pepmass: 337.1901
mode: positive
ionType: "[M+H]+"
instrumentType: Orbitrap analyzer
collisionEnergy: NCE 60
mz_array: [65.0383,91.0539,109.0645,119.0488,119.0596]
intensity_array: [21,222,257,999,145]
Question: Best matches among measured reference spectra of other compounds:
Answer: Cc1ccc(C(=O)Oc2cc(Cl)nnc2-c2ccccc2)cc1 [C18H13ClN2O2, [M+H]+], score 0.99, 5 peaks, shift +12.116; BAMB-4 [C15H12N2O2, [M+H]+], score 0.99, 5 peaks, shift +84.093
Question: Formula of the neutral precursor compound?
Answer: C21H24N2O2
Question: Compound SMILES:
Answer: Cc1cccc(C(=O)N2CCCN(C(=O)c3cccc(C)c3)CC2)c1
